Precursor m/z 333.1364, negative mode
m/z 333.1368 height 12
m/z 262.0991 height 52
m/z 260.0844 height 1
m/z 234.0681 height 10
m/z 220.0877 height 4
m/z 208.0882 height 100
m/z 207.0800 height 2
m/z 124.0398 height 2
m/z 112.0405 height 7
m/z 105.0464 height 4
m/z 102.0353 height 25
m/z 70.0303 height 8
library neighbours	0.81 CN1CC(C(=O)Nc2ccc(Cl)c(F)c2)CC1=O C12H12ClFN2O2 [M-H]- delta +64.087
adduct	[M-H]-
formula	C19H18N4O2
groups	amide; lactam; benzene ring; pyrazole
smiles	n1(-c2ccc(NC(=O)C3CCC(=O)NC3)cc2)ncc2ccccc21
instrument	Bruker timsTOF Pro 2
collision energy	40 eV
ccs	189.8
